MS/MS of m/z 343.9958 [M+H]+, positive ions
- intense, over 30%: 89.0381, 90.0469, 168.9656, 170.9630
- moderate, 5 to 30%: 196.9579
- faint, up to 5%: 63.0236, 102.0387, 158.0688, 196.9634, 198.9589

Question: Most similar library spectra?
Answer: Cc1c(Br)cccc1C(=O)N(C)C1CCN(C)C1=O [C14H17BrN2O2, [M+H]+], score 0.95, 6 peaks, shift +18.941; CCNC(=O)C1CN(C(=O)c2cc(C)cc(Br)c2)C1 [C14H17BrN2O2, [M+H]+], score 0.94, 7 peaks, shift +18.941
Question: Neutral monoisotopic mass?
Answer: 342.9878
Question: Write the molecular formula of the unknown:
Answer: C13H14BrNO3S
Question: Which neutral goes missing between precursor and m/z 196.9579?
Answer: C5H9NO2S
Question: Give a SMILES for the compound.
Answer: Cc1c(Br)cccc1C(=O)NC1(C(=O)O)CCSC1
Question: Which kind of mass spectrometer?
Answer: Bruker timsTOF Pro 2
Question: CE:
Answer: 60 eV
Question: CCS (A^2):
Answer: 166.4
